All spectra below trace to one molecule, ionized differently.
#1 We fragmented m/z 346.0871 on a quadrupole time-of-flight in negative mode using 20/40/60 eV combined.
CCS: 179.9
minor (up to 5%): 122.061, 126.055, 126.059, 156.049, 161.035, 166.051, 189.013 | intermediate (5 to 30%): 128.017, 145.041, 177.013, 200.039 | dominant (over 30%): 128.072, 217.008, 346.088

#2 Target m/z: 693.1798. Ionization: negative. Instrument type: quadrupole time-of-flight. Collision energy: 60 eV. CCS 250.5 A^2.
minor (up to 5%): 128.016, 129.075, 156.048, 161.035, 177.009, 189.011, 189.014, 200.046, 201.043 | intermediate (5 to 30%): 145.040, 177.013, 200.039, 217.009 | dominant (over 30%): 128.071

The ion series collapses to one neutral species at 347.0944 from 346.0871 as [M-H]-; 347.0935 from 693.1798 as [2M-H]-.
Formula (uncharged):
C16H17N3O4S
Main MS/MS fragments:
from the [2M-H]- precursor, 217.009 C10H5N2O2S-, 200.039 C8H10NO3S-, 177.013 C8H5N2OS-, 128.071 C6H10NO2-, 128.016 C5H6NOS-
Which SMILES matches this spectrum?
O=C(O)C1CCN(C(=O)CSc2nnc(-c3ccccc3)o2)CC1
Compound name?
1-{2-[(5-phenyl-1,3,4-oxadiazol-2-yl)sulfanyl]acetyl}piperidine-4-carboxylic acid
